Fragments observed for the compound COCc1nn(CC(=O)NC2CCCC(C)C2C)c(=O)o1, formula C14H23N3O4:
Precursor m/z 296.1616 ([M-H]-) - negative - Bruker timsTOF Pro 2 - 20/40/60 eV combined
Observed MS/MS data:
296.161  100 C14H22N3O4- | 208.121  87 | 209.130  22 | 181.133  19 | 253.152  14 | 97.004  13 C3HN2O2- | 88.041  12 | 82.030  3 C4H4NO-
CCS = 176.2
